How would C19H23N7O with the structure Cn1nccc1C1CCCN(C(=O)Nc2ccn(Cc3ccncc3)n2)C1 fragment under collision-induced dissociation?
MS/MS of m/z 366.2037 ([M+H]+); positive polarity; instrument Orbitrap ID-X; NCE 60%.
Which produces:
> 30 %: 92.0495 70.0651 95.0604
5–30 %: 137.1074 201.0774 97.0760 123.0553 80.0494 123.0917 122.0349 192.1134 65.0386 166.1340 158.0714 84.0807 121.0761
